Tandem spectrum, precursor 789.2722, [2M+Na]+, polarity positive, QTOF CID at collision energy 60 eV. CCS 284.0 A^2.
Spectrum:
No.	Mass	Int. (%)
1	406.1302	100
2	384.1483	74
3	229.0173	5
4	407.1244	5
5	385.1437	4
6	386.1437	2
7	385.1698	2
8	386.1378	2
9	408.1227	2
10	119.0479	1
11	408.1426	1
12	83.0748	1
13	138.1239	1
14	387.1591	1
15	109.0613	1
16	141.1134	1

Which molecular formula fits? C18H25NO6S
Annotated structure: COc1ccc(CC(=O)O)cc1S(=O)(=O)N1CCC2(CCOCC2)CC1
